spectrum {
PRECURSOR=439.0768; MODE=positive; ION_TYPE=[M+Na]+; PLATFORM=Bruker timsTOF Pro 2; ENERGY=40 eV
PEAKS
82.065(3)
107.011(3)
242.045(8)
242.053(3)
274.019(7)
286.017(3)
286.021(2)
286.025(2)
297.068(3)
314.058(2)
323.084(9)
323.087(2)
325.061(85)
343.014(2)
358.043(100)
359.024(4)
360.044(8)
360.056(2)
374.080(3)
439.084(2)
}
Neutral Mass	416.0864
Formula	C20H20N2O4S2
Groups	lactone; thioether; furan; thiophene; pyrimidine
Smiles	CC1CCc2c(sc3nc(SC4CCOC4=O)n(Cc4ccco4)c(=O)c23)C1
